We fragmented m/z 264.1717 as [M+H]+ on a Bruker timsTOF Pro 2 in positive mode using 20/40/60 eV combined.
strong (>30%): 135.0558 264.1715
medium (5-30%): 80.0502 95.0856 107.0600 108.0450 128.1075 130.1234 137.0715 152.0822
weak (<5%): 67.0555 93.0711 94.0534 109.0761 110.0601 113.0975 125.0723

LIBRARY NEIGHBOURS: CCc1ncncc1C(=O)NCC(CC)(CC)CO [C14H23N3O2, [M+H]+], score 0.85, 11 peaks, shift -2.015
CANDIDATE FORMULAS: C12H26NO3P (-2.3 ppm), C14H21N3O2 (+4.0 ppm), C9H22ClN7 (+7.2 ppm), C9H19F2N7 (-9.8 ppm), C7H18FN9O (+9.8 ppm); 9 CHNOPSFCl formulas within 10 ppm
FORMULA: C14H21N3O2
FRAGMENTS: 135.0558 C7H7N2O+; 130.1234 C7H16NO+; 80.0502 C5H6N+
SMILES: CCc1ncncc1C(=O)NC1CCC(CO)CC1
